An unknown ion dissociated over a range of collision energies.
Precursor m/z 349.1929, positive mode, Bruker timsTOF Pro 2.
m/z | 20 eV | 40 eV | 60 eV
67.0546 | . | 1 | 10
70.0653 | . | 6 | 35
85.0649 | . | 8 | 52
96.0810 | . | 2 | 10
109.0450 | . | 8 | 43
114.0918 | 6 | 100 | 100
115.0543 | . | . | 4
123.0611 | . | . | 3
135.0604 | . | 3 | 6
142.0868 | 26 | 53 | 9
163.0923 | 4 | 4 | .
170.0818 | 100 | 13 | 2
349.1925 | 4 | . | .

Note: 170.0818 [C8H12NO3+] is the top peak at low CE, replaced by 114.0918 [C6H12NO+] once the energy is high.
1. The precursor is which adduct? [M+H]+
2. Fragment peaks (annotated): 170.0818 C8H12NO3+; 142.0868 C7H12NO2+; 114.0918 C6H12NO+; 109.0450 C7H6F+; 96.0810 C6H10N+; 85.0649 C5H9O+; 70.0653 C4H8N+
3. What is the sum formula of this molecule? C19H25FN2O3
4. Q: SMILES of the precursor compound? O=C(CN1CCCCC(O)C1=O)NCC1(Cc2ccc(F)cc2)CC1
